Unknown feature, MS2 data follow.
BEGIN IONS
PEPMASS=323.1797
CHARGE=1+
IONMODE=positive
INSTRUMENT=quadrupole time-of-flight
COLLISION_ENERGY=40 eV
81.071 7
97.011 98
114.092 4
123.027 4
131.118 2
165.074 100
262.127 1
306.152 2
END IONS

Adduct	[M+H]+
Formula	C17H26N2O2S
Smiles	C(=O)(N1CCCOC(CN)C1)C1(c2cccs2)CCCCC1
